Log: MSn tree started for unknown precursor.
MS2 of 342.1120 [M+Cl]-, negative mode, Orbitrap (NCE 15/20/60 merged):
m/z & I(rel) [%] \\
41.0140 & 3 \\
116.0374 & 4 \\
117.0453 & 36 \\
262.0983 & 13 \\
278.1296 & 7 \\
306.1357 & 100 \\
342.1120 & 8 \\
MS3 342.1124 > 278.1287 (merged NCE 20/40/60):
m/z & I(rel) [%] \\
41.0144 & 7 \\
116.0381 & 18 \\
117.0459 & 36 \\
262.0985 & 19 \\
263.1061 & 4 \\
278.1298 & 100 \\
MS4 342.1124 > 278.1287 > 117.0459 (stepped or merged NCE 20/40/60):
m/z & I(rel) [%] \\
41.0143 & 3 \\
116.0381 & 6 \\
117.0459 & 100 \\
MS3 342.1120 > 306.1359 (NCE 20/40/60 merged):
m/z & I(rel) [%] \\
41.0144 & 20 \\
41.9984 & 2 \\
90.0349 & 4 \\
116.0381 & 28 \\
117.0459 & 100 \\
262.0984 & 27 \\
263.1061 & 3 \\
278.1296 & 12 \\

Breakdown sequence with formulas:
C17H17ClN5O- -(ClH)-> C17H16N5O-
{"formula": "C17H17N5O", "smiles": "CC(C)c1ccc(NC(=O)c2cccc(-n3cnnn3)c2)cc1"}
